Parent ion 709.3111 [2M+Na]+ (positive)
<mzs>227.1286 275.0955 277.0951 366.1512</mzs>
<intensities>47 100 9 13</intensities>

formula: C20H25NO2S
precursor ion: C40H50N2NaO4S2+
instrument: Bruker timsTOF Pro 2
collision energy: 60 eV
ccs: 260.6
